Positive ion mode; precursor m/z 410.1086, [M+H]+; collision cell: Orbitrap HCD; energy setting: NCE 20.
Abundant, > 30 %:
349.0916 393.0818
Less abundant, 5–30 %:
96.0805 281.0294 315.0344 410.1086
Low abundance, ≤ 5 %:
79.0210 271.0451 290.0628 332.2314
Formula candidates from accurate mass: C16H19ClF3N3O4 (-0.7 ppm), C19H18ClF2N3O3 (+2.1 ppm), C13H20ClF4N3O5 (-3.5 ppm); 96 CHNOPSFCl formulas within 5 ppm. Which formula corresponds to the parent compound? C19H18ClF2N3O3. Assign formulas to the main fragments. 393.0818 C19H16ClF2N2O3+, 349.0916 C18H16ClF2N2O+, 281.0294 C13H8ClF2N2O+. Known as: Sitafloxacin. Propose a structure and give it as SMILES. NC1CN(c2c(F)cc3c(=O)c(C(=O)O)cn(C4CC4F)c3c2Cl)CC12CC2.
